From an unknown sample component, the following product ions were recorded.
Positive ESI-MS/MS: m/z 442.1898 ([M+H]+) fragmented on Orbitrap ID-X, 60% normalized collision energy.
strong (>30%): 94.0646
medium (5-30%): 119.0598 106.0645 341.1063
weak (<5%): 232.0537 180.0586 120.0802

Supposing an [M+H]+ ion, M works out to 442.1898 - 1.0073 = 441.1825 Da.
Of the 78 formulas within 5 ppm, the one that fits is C22H27N5O3S (-2.1 ppm, RDBE 12).
The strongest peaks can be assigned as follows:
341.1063 C17H17N4O2S+, loss of C5H11NO
106.0645 C7H8N+, loss of C15H20N4O3S
94.0646 C6H8N+, loss of C16H20N4O3S
Structure: COc1ccc(-n2c(Cc3cccn3C)nnc2SCC(=O)NCC2CCCO2)cc1 (C22H27N5O3S).
